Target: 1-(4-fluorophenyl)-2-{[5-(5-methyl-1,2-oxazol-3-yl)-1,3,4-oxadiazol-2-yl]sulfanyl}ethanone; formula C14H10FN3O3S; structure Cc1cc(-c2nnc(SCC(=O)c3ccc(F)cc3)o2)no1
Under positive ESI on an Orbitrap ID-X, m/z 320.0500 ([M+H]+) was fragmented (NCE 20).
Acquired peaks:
strong (>30%): 123.0238 [C7H4FO+]
medium (5-30%): 180.9840 109.0444 [C7H6F+]
